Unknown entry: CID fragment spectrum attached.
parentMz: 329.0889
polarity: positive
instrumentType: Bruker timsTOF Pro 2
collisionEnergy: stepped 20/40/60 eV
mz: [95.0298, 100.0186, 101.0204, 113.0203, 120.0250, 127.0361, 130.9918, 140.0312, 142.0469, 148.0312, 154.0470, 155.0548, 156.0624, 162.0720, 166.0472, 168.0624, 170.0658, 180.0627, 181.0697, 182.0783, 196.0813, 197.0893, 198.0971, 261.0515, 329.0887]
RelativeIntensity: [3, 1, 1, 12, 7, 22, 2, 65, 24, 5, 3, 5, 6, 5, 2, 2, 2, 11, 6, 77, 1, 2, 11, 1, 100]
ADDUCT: [M+H]+
FORMULA: C13H14F2N4O2S
SMILES: O=S(=O)(NC1CCN(c2ccc(F)cc2F)C1)c1cn[nH]c1
